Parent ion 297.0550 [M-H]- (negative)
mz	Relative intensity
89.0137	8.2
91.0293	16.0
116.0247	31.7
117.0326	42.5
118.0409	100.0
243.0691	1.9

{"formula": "C15H11ClN4O", "fragments": "118.0409 C6H4N3-; 116.0247 C6H2N3-", "groups": "amide; benzene ring; pyridine; imidazole; aryl chloride", "smiles": "O=C(c1ccnc2[nH]cnc12)N1CCc2c(Cl)cccc21", "name": "4-chloro-1-{3H-imidazo[4,5-b]pyridine-7-carbonyl}-2,3-dihydro-1H-indole", "instrument": "Bruker timsTOF Pro 2", "collision_energy": "60 eV", "ccs": "178.4"}
